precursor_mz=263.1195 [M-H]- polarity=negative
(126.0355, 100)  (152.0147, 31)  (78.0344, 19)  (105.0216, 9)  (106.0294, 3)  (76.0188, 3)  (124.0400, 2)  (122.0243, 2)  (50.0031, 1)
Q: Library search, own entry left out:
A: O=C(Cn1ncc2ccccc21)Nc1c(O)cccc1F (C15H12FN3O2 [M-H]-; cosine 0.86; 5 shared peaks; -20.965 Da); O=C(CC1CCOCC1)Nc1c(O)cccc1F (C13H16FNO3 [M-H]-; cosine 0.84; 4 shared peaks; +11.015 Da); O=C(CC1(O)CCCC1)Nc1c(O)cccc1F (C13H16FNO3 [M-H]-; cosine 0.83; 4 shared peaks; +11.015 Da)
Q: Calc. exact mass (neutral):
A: 264.1274
Q: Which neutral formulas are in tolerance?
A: C9H18ClFN6 (+0.9 ppm), C14H17FN2O2 (-2.4 ppm), C9H17F5N2O (+2.5 ppm); 9 CHNOPSFCl formulas within 5 ppm
Q: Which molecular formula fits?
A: C14H17FN2O2
Q: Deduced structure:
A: OC1(CNc2nc3c(F)cccc3o2)CCCCC1
Q: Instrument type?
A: Orbitrap ID-X
Q: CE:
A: 60% (normalized)
